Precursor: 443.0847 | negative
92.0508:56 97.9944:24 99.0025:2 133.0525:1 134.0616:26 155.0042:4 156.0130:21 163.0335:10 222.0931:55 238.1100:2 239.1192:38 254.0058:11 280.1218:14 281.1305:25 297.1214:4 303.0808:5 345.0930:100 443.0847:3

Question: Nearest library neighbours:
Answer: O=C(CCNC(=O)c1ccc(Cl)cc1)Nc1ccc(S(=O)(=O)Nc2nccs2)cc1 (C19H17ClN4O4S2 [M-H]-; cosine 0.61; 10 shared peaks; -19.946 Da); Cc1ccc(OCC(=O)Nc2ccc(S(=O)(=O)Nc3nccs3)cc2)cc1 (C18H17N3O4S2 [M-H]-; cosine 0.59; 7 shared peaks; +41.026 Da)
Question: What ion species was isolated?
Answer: [M-H]-
Question: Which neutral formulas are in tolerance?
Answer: C22H18ClF5O2 (+1.0 ppm), C20H20N4O4S2 (-1.4 ppm), C15H24O13S (-4.0 ppm), C11H16F3N8O6P (+8.4 ppm), C15H18FN6O7P (-8.7 ppm); 349 CHNOPSFCl formulas within 10 ppm
Question: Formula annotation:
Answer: C20H20N4O4S2
Question: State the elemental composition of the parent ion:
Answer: C20H19N4O4S2-
Question: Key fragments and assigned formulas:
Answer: 345.0930 C17H17N2O4S-; 239.1192 C15H15N2O-; 222.0931 C15H12NO-; 134.0616 C8H8NO-; 92.0508 C6H6N-
Question: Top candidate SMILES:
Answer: c1cccc(C(CC(=O)Nc2ccc(S(=O)(=O)Nc3nccs3)cc2)NC(C)=O)c1
Question: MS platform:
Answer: Bruker timsTOF Pro 2
Question: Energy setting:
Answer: 40 eV
Question: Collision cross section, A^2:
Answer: 196.3
